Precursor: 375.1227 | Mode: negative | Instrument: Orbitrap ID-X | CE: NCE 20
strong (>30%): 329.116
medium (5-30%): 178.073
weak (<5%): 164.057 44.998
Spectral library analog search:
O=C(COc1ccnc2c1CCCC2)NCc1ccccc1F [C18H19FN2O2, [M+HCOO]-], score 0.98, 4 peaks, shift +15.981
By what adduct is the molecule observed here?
[M+HCOO]-
MONOISOTOPIC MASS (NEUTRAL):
330.1241
Possible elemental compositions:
C15H15FN6O2 (+1.3 ppm), C14H28ClFOS2 (-2.8 ppm), C14H20ClFN4O2 (-4.2 ppm); 31 CHNOPSFCl formulas within 5 ppm
Which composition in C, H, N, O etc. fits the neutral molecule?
C15H15FN6O2
Fragment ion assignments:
329.116 C15H14FN6O2-; 178.073 C7H8N5O-; 164.057 C6H6N5O-
What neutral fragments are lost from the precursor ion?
CH2O2 (formic acid from the adduct) to 329.116
Proposed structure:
CCn1nnc2c(=O)n(CC(=O)NCc3ccc(F)cc3)cnc21
